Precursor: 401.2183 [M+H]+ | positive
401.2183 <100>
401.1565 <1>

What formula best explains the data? C21H28N4O4. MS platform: Orbitrap ID-X. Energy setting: NCE 20.
